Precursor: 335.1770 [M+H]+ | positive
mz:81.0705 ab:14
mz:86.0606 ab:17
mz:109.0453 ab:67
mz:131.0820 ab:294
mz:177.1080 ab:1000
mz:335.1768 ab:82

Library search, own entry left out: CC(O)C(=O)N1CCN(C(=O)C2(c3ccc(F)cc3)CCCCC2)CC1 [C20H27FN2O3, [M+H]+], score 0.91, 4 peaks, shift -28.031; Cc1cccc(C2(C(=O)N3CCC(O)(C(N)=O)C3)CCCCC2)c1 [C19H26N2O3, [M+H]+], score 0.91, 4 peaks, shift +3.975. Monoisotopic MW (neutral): 334.1693. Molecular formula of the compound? C18H23FN2O3. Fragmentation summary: 177.1080 C12H14F+; 131.0820 C5H11N2O2+; 109.0453 C7H6F+. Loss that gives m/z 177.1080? C6H10N2O3. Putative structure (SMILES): NC(=O)C1CN(C(=O)C2(c3cccc(F)c3)CCCCC2)CCO1. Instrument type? Bruker timsTOF Pro 2. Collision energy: 20 eV. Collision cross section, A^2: 171.8.
